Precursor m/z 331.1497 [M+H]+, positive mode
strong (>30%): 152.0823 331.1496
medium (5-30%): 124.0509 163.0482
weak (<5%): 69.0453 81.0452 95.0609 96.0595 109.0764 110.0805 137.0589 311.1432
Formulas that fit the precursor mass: C10H27ClN6S2 (-0.9 ppm), C8H23FN8OS2 (+1.2 ppm), C16H27O3PS (+1.7 ppm), C13H17F3N6O (+2.5 ppm), C17H24ClFO3 (+7.9 ppm); 57 CHNOPSFCl formulas within 10 ppm
Suggest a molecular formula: C13H17F3N6O
Which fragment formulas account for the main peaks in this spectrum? 163.0482 C6H6F3N2+, 152.0823 C7H10N3O+, 124.0509 C5H6N3O+, 109.0764 C6H9N2+, 95.0609 C5H7N2+
Output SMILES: O=C(NCc1cc(C(F)(F)F)nn1C)Nc1cn(C)nc1CC
Instrument: Bruker timsTOF Pro 2
Collision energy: stepped 20/40/60 eV
CCS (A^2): 175.2
